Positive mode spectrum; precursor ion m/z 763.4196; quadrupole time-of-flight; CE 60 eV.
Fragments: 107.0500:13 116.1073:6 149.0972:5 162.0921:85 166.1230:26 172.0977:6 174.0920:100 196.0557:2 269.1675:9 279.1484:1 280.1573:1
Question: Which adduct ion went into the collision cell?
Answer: [2M+H]+
Question: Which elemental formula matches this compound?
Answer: C22H27N3O3
Question: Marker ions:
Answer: 107.0500 = hydroxybenzyl
Question: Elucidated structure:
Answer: CC(CCc1ccc(O)cc1)NC(=O)NCc1ccc(N2CCCC2=O)cc1
Question: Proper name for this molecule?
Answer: 3-[4-(4-hydroxyphenyl)butan-2-yl]-1-{[4-(2-oxopyrrolidin-1-yl)phenyl]methyl}urea
